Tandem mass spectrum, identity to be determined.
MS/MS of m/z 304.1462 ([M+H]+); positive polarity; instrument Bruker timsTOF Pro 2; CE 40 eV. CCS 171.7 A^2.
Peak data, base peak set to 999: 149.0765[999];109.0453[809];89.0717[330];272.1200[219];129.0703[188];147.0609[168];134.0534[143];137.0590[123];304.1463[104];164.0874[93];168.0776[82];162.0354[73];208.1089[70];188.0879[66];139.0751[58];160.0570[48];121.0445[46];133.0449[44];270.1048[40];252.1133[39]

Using [M+H]+, the arithmetic 304.1462 - 1.0073 gives 303.1389 Da for M.
Accurate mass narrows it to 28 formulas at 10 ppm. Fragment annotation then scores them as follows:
C13H19F2N3O3 -1.7 ppm, 83%
C16H18FN3O2 +2.0 ppm, 98%
C9H15F2N9O +7.1 ppm, 95%
Checked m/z 168.0776 again - fits C7H10N3O2+ under C16H18FN3O2, nothing fits under C9H15F2N9O.
C16H18FN3O2 (+2.0 ppm, RDBE 9) gives the best fit to the product ions.
Interpreting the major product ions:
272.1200 C15H15FN3O+, loss of methanol (CH4O)
149.0765 C10H10F+, loss of C6H9N3O2
147.0609 C10H8F+, loss of C6H11N3O2
129.0703 C10H9+, loss of C6H10FN3O2
109.0453 C7H6F+, loss of C9H13N3O2; fluorobenzyl
The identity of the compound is c1c(O)nc(COC)nc1N1CCCC1c1ccc(F)cc1, formula C16H18FN3O2.
